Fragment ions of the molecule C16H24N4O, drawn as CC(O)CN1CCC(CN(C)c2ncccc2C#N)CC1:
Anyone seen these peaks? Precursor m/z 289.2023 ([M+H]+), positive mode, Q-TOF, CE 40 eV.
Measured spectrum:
70.0651 36 C4H8N+
81.0695 24 C6H9+
96.0809 23 C6H10N+
98.0968 554 C6H12N+
102.0914 60 C5H12NO+
109.0887 42 C7H11N+
110.0963 35 C7H12N+
138.1281 126 C9H16N+
146.0717 144 C8H8N3+
156.1387 999 C9H18NO+
CCS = 170.1
